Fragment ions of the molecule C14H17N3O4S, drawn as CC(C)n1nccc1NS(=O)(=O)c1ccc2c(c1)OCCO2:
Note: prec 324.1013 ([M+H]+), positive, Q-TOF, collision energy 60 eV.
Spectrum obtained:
Strong	160.051; 136.052; 135.044; 107.013; 80.026
Medium	189.065; 188.047; 163.051; 133.040; 121.029; 83.048; 77.039
Collision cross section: 173.8
